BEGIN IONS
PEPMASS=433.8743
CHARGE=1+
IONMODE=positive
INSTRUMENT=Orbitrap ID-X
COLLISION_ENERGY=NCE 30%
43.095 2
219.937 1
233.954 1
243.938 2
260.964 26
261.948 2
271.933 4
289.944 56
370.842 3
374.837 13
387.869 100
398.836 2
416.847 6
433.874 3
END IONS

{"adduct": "[M+H]+", "neutral_mass": "432.8672", "precursor_ion": "C9H10I2NO3+", "fragments": "387.869 C8H8I2NO+; 289.944 C9H7IO3+; 260.964 C8H8INO+", "formula": "C9H9I2NO3", "smiles": "NC(Cc1cc(I)c(O)c(I)c1)C(=O)O", "name": "3,5-Diiodo-L-tyrosine"}
